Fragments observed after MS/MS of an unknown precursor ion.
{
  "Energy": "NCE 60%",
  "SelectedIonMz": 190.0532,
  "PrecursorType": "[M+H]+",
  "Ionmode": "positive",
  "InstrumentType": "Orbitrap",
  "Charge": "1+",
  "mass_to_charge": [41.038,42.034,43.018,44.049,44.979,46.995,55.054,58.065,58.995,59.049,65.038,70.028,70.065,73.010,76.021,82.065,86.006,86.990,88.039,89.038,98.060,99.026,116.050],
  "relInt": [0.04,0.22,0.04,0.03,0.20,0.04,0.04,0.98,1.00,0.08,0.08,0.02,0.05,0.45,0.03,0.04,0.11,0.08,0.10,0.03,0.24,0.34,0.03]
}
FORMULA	C7H11NO3S
SMILES	CC1(C)SCC(C(=O)O)NC1=O
